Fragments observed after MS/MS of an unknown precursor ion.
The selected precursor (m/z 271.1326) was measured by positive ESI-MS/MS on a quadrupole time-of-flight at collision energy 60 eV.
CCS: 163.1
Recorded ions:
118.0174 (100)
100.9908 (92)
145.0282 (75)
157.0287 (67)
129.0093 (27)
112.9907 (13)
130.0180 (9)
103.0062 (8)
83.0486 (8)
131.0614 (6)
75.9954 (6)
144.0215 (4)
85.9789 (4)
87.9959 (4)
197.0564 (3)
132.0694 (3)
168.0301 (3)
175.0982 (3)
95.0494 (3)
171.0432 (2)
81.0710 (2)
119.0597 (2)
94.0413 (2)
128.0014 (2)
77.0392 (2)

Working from [M+H]+: M = 271.1326 - 1.0073 = 270.1253 Da.
My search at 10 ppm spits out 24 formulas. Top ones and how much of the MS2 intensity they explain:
C8H20FN4O3P -1.4 ppm, 70%
C12H19ClN4O +2.2 ppm, 98%
C10H18N6OS -3.5 ppm, 93%
C13H14N6O +8.9 ppm, 74%
C12H19ClN4O explains the most fragment signal, so it is taken as the formula (+2.2 ppm, 5 rings plus double bonds).
Annotated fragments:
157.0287 C5H6ClN4+, loss of C7H14O
145.0282 C4H6ClN4+, loss of C8H14O
130.0180 C4H5ClN3+, loss of C8H15NO
112.9907 C4H2ClN2+, loss of C8H18N2O
83.0486 C5H7O+, loss of C7H13ClN4
Final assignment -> 5-chloro-N4-{[2-(propan-2-yl)oxolan-3-yl]methyl}pyrimidine-4,6-diamine, C12H19ClN4O, CC(C)C1OCCC1CNc1ncnc(N)c1Cl
